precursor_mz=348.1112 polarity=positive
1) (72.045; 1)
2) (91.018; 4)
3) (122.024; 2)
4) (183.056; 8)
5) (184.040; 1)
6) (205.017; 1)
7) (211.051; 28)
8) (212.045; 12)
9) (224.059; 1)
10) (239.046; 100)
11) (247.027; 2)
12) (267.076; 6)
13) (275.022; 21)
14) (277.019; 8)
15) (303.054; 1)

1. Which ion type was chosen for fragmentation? [M+H]+
2. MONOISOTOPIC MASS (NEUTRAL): 347.1037
3. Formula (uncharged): C17H18ClN3O3
4. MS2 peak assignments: 275.022 C13H8ClN2O3+; 267.076 C15H11N2O3+; 239.046 C13H7N2O3+; 211.051 C12H7N2O2+; 91.018 C6H3O+
5. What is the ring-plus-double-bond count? 10
6. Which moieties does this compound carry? amide, benzene ring, pyridine, aryl chloride
7. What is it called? N-[2-chloro-5-(dimethylcarbamoyl)phenyl]-2-ethoxypyridine-4-carboxamide
8. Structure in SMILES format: CCOc1cc(C(=O)Nc2cc(C(=O)N(C)C)ccc2Cl)ccn1
9. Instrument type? Bruker timsTOF Pro 2
10. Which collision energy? 40 eV
11. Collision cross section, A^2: 177.3
